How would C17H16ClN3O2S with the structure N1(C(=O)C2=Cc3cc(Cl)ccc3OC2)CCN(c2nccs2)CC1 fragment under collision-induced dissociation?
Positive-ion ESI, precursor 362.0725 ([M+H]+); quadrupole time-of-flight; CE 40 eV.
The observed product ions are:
above 30% of base peak at m/z 149.016 [C9H6Cl+],165.010 [C9H6ClO+],193.006 [C10H6ClO2+].
below 5% at m/z 102.047 [C8H6+],137.016 [C8H6Cl+].
